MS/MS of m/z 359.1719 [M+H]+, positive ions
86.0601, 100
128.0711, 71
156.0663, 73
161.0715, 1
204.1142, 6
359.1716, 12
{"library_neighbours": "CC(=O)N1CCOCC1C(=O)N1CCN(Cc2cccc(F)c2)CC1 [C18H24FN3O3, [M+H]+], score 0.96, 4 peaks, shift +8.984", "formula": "C18H22N4O4", "precursor_ion": "C18H23N4O4+", "smiles": "c1(N2CCN(C(=O)C3COCCN3C(C)=O)CC2)nc2ccccc2o1", "instrument": "Bruker timsTOF Pro 2", "collision_energy": "20/40/60 eV combined", "ccs": "174.7"}
